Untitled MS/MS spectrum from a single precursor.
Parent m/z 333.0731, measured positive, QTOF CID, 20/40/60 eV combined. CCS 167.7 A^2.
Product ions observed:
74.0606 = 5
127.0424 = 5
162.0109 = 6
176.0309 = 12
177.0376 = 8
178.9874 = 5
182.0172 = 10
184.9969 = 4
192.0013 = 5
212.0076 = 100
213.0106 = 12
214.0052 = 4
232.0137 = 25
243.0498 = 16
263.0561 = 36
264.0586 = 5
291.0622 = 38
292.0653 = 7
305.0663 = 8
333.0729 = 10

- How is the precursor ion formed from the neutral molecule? [M+H]+
- Monoisotopic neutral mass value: 332.0652
- Which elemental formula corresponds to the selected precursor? C13H13ClF3N4O+
- Identify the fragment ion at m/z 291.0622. C11H11ClF3N4+
- Neutral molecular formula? C13H12ClF3N4O
- Anyone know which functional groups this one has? amide; benzene ring; trifluoromethyl; aryl chloride
- Give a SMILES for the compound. CC(=O)N(C)Cc1cn(-c2ccc(Cl)cc2C(F)(F)F)nn1
